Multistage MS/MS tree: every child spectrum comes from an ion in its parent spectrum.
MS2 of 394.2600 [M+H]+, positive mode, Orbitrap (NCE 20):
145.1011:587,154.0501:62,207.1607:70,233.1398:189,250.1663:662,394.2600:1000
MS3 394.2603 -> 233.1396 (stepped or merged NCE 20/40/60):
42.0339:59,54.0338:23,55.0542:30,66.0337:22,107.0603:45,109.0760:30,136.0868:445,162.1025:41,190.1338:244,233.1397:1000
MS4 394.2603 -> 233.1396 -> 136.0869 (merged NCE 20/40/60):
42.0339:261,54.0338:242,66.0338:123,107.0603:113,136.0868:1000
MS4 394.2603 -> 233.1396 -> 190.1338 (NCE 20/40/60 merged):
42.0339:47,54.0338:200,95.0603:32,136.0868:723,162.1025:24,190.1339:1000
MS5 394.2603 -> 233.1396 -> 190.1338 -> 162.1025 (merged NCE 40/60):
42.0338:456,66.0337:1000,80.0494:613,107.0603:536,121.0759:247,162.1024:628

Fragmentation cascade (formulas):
C23H32N5O+ -(C11H15N)-> C12H17N4O+ -(C5H7NO)-> C7H10N3+
C23H32N5O+ -(C11H15N)-> C12H17N4O+ -(CHNO)-> C11H16N3+ -(C2H4)-> C9H12N3+
Formula	C23H31N5O
Smiles	Cc1ccc2c(c1)C(NC(=O)NC1CCN(c3cc(C)nc(C)n3)CC1)CCC2
